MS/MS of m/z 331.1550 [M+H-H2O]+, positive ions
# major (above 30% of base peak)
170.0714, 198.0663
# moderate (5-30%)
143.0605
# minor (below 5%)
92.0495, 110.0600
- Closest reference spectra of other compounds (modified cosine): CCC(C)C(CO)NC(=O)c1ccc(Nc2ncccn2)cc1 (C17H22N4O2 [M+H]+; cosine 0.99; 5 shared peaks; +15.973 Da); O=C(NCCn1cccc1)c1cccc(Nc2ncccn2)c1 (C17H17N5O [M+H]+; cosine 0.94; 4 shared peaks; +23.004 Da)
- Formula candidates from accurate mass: C20H20N4O2 (-1.0 ppm), C19H24O6 (+2.9 ppm), C17H29FO2S2 (-2.9 ppm), C9H22F2N6O6 (+4.0 ppm); 31 CHNOPSFCl formulas within 5 ppm
- MolecularFormula: C20H20N4O2
- Fragmentation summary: 198.0663 C11H8N3O+; 170.0714 C10H8N3+; 143.0605 C9H7N2+
- Does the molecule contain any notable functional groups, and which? amide, alcohol, aniline nitrogen, benzene ring, pyrimidine
- Annotation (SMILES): CC(NC(=O)c1ccc(Nc2ncccn2)cc1)C(O)c1ccccc1
- Which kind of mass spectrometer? Orbitrap ID-X
- Which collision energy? NCE 60
